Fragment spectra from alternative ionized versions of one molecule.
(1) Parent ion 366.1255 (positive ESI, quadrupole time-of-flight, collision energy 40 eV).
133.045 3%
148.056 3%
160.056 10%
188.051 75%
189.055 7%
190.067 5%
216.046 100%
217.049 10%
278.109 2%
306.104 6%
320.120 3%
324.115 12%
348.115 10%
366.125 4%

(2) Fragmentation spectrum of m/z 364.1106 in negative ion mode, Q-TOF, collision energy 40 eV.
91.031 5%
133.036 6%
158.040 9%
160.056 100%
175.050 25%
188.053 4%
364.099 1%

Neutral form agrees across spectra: 365.1182 from 366.1255 as [M+H]+, 365.1179 from 364.1106 as [M-H]-.
Composition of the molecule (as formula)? C20H16FN3O3. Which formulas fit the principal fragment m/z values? from the [M-H]- precursor, 188.053 C11H7FNO-, 175.050 C9H7N2O2-, 160.056 C10H7FN-, 158.040 C10H5FN-. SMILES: CC(=O)Nc1ccc(NC(=O)c2ccc(=O)n(-c3cccc(F)c3)c2)cc1.
